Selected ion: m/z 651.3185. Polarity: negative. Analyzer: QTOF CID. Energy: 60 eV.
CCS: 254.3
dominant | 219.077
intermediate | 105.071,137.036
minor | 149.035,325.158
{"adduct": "[2M-H]-", "formula": "C19H22N2O3", "smiles": "Cc1cccc(CC2(O)CCN(C(=O)c3cc[nH]c(=O)c3)CC2)c1"}
